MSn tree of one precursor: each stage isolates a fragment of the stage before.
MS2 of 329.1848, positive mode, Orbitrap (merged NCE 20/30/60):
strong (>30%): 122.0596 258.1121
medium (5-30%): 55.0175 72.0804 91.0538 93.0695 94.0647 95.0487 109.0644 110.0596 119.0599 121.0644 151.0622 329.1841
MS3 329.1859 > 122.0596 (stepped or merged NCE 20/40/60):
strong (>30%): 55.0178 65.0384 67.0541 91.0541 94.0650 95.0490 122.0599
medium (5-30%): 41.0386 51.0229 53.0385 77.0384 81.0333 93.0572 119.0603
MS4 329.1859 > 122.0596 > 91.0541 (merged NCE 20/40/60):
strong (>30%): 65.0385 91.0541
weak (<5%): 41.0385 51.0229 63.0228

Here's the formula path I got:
C19H25N2O3+ -(C12H17NO2)-> C7H8NO+ -(HNO)-> C7H7+
Identify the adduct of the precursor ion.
[M+H]+
From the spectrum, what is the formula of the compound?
C19H24N2O3
Translate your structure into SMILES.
Cc1ccc(OCC(=O)NCC(c2ccco2)N2CCCC2)cc1
